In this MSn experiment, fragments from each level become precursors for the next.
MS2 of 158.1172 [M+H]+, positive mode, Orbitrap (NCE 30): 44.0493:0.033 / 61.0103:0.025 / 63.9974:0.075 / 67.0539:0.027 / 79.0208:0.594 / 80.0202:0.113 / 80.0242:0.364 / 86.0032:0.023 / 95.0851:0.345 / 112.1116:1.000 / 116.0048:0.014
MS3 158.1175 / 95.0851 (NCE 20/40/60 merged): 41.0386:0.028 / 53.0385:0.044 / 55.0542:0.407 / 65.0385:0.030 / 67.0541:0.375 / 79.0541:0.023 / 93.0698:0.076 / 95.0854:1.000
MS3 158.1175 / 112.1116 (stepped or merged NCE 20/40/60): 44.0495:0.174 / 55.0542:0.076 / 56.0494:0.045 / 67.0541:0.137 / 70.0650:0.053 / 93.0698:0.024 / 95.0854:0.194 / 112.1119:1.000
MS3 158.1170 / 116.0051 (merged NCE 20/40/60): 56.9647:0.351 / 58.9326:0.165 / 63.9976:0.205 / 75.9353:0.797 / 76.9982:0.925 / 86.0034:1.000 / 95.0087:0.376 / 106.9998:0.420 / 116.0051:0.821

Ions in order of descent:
C8H16NO2+, minus CH5NO2 gives C7H11+
C8H16NO2+, minus CH2O2 gives C7H14N+
Based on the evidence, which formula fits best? C8H15NO2. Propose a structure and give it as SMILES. CC1CCCCC1(N)C(=O)O.
